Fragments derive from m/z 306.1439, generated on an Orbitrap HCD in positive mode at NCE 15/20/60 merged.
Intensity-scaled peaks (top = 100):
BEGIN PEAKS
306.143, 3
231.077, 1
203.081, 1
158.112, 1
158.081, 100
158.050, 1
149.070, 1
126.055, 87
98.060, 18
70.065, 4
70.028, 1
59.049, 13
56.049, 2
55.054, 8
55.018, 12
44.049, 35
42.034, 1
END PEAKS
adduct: [M+H]+
formula: C15H19N3O4
fragments: 98.060 C5H8NO+, 70.065 C4H8N+, 59.049 C3H7O+, 55.018 C3H3O+, 44.049 C2H6N+
groups: amide, methoxy, benzene ring
smiles: COCCNC(=O)CCc1nc(-c2ccc(OC)cc2)no1
